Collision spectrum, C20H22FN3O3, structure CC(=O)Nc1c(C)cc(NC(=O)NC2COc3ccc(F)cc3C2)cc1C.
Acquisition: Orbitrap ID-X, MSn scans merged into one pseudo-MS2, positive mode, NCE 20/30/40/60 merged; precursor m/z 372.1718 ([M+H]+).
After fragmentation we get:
LARGE, > 30 %:
103.0542 123.0604 151.0554 168.0821
MEDIUM, 5–30 %:
51.0229 77.0386 95.0491 120.0806 125.0396 135.0915 148.0631 163.0866 205.0973 372.1719
SMALL, ≤ 5 %:
105.0447 146.0600
